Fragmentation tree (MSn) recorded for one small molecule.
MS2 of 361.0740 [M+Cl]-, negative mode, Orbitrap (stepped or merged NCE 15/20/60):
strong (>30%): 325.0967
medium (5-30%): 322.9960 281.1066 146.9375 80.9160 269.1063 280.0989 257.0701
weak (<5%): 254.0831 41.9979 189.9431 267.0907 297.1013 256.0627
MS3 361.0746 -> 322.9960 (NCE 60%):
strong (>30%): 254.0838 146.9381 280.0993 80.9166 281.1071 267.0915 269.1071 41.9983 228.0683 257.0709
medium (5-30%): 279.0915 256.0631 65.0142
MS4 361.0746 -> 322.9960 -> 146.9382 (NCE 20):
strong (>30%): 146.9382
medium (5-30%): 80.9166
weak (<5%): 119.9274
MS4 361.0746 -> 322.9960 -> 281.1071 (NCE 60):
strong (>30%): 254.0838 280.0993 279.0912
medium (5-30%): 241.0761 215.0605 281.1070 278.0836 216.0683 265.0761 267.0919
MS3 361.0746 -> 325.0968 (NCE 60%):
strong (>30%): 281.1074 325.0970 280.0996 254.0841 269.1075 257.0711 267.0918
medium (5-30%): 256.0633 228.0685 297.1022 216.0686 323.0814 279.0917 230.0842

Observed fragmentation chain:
C21H14ClN2O2- -(ClH)-> C21H13N2O2-
{"formula": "C21H14N2O2", "smiles": "c1(-c2ccc3[nH]cc(C#N)c3c2)ccc(-c2c(O)cccc2O)cc1"}
